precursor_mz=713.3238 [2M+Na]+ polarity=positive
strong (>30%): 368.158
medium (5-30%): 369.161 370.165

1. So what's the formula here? C18H23N3O4
2. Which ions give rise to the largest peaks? 368.158 C18H23N3NaO4+
3. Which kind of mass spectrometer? Bruker timsTOF Pro 2
4. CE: stepped 20/40/60 eV
5. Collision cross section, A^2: 244.9
